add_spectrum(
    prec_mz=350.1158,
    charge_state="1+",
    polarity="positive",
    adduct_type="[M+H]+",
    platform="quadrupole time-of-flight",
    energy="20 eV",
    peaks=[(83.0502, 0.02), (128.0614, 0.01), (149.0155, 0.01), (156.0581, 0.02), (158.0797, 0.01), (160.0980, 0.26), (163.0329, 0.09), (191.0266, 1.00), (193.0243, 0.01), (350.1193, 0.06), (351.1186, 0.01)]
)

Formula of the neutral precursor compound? C18H20ClNO4. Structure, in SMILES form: O=C(O)CN(C(=O)C1C2Cc3c(Cl)cccc3C21)C1CCOCC1. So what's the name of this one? 2-(1-{5-chloro-1H,1aH,6H,6aH-cyclopropa[a]inden-1-yl}-N-(oxan-4-yl)formamido)acetic acid.
